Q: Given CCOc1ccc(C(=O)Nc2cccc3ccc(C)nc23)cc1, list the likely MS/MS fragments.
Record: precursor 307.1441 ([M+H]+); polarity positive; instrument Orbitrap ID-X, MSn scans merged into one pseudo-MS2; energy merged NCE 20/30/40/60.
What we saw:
|mz|abundance [%]|Ion|
|---|---|---|
|65.0385|74|C5H5+|
|93.0334|6|C6H5O+|
|111.0439|18||
|115.0541|3||
|121.0282|100|C7H5O2+|
|121.0393|27||
|149.0594|61|C9H9O2+|
|261.1021|5|C17H13N2O+|
|289.1336|8|C19H17N2O+|
|307.1442|12|C19H19N2O2+|
